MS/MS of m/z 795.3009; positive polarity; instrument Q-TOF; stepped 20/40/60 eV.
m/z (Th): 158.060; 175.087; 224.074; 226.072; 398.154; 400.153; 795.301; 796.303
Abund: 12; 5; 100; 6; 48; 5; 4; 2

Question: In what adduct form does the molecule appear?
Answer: [2M+H]+
Question: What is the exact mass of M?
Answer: 397.1460
Question: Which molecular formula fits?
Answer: C21H23N3O3S
Question: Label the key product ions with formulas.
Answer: 224.074 C11H14NO2S+, 175.087 C10H11N2O+, 158.060 C10H8NO+
Question: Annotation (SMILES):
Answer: Cc1[nH]c2ccccc2c1C(=O)NC(C)c1ccc(N2CCCS2(=O)=O)cc1
